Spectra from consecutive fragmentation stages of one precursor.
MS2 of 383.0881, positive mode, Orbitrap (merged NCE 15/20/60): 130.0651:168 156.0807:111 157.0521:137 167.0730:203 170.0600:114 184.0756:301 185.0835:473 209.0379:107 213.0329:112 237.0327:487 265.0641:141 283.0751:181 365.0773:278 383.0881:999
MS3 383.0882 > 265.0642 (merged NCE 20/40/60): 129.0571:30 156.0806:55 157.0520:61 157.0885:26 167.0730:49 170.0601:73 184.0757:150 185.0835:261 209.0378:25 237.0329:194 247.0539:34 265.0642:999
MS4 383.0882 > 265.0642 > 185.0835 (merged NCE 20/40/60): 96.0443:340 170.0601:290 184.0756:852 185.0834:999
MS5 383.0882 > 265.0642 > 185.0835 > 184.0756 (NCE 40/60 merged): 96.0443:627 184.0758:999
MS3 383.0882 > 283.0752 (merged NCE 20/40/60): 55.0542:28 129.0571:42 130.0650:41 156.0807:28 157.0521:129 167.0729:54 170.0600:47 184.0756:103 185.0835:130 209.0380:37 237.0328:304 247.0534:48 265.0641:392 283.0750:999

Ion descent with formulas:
C14H18F3N2O5S+ -(C2H5F3O2)-> C12H13N2O3S+ -(H2NO2S)-> C12H11NO+ -(H)-> C12H10NO+
C14H18F3N2O5S+ -(C2H3F3O)-> C12H15N2O4S+
adduct: [M+H]+
formula: C14H17F3N2O5S
smiles: NS(=O)(=O)c1ccc(N2CCCC(OCC(F)(F)F)C2)c(C(=O)O)c1
